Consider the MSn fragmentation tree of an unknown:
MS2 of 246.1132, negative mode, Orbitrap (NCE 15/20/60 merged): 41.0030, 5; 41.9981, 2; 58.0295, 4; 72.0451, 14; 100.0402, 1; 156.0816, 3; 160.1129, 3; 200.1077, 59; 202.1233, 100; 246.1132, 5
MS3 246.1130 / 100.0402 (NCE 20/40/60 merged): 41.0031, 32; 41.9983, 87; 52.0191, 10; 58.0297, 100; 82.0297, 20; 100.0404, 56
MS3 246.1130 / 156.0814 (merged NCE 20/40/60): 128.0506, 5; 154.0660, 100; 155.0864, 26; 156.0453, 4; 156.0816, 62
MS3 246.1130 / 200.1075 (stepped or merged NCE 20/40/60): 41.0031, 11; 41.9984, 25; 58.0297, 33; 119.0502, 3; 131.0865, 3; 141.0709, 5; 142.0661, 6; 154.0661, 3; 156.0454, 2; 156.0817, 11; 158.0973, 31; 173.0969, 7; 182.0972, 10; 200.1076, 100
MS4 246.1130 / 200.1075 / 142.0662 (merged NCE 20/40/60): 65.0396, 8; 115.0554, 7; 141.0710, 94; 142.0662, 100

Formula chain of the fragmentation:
C14H16NO3-, minus C3H6O3 gives C11H10N-
C14H16NO3-, minus CH2O2 gives C13H14NO-, minus C3H6O gives C10H8N-
Q: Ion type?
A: [M-H]-
Q: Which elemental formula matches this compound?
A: C14H17NO3
Q: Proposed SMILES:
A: C1(C(=O)O)(c2ccccc2)CCN(C(C)=O)CC1
